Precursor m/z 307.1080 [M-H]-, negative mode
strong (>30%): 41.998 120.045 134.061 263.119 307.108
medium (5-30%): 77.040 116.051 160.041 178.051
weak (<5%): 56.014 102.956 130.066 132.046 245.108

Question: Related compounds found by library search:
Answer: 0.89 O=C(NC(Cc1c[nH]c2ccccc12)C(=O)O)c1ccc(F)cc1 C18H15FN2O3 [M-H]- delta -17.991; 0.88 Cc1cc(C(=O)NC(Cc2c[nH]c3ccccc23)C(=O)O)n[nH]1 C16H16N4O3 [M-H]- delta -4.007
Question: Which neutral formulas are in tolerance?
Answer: C10H20N4O5S (-0.5 ppm), C10H17F5N2O3 (-2.1 ppm), C18H16N2O3 (-2.6 ppm), C11H21FN4OS2 (+3.9 ppm); 22 CHNOPSFCl formulas within 5 ppm
Question: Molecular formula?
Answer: C18H16N2O3
Question: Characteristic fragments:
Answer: 41.998 = cyanate
Question: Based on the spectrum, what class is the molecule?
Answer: Benzenoids / Benzene and substituted derivatives
Question: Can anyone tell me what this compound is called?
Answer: N-benzoyltryptophan
Question: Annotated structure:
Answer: O=C(NC(Cc1c[nH]c2ccccc12)C(=O)O)c1ccccc1
Question: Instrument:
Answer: Orbitrap ID-X, MSn scans merged into one pseudo-MS2
Question: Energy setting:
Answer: merged NCE 20/30/40/60
